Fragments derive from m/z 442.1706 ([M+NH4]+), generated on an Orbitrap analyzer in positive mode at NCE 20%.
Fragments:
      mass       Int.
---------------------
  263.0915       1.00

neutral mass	424.1369
formula	C20H24O10
np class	Shikimates and Phenylpropanoids / Coumarins / Furocoumarins
smiles	CC(C)(O)C1Cc2cc3ccc(=O)oc3c(OC3OC(CO)C(O)C(O)C3O)c2O1
name	Rutarin
main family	Rutaceae
